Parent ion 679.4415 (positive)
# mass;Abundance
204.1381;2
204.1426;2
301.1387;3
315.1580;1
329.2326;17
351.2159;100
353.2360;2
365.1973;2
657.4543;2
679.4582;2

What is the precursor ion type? [2M+Na]+
Proposed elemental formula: C19H28N4O
Product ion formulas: 351.2159 C19H28N4NaO+
2D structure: Cc1c(NCC(C)(C)C)cccc1C(=O)NCCc1cnn(C)c1
MS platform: Bruker timsTOF Pro 2
Collision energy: stepped 20/40/60 eV
Collision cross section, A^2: 260.6
